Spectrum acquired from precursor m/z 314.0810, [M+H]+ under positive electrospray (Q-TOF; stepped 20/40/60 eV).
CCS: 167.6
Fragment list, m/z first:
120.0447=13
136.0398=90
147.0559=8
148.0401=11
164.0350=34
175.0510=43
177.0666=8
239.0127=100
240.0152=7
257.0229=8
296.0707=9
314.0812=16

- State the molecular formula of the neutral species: C12H15N3O5S
- Which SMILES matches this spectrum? O=S(=O)(NCC(C)O)c1ncn2cc(C(=O)OC)ccc12
